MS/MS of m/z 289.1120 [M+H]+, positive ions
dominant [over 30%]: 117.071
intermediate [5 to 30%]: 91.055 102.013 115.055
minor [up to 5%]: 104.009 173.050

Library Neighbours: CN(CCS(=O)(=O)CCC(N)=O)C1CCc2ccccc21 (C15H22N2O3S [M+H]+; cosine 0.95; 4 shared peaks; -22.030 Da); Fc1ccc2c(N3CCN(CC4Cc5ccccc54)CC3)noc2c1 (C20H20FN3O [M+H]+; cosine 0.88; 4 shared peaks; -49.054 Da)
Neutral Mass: 288.1045
Formula: C14H16N4OS
Fragments: 117.071 C9H9+, 115.055 C9H7+, 102.013 C2H4N3S+, 91.055 C7H7+
Diagnostic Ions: 91.055 = benzyl/tropylium
Smiles: N(C(=O)CN(C)C1CCc2ccccc21)c1nncs1
Instrument: Bruker timsTOF Pro 2
Collision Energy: 40 eV
Ccs: 164.9
